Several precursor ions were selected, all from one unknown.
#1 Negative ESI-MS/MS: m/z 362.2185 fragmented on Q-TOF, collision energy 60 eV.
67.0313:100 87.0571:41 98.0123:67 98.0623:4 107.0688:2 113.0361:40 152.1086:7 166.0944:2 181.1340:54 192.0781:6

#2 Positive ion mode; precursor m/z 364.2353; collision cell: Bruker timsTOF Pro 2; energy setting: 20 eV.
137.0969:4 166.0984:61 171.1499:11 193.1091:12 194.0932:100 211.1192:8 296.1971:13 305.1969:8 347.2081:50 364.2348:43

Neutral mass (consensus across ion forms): 363.2258 from 362.2185 as [M-H]-; 363.2280 from 364.2353 as [M+H]+
Question: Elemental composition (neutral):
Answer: C18H29N5O3
Question: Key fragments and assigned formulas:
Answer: from the [M-H]- precursor, 181.1340 C10H17N2O-, 152.1086 C9H14NO-, 113.0361 C4H5N2O2-, 87.0571 C3H7N2O-, 67.0313 C3H3N2-
Question: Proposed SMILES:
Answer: CC(C(=O)N(C)CC(=O)NC(CC(N)=O)C1CCCCC1)n1cccn1
Question: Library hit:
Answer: 3-cyclohexyl-3-{2-[N-methyl-2-(1H-pyrazol-1-yl)propanamido]acetamido}propanamide
